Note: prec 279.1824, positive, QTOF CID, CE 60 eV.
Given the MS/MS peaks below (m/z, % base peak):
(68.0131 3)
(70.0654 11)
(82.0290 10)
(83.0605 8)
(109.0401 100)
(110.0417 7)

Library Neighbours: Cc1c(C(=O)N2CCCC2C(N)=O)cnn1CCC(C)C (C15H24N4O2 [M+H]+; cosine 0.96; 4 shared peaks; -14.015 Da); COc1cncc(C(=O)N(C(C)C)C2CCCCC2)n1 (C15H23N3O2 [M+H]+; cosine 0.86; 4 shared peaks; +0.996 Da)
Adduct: [M+H]+
Formula: C14H22N4O2
Precursor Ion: C14H23N4O2+
Groups: amide, lactam, pyrazole
Smiles: CCCCn1cc(C(=O)NC2CCCNC2=O)c(C)n1
Name: 1-butyl-3-methyl-N-[(3S)-2-oxopiperidin-3-yl]-1H-pyrazole-4-carboxamide
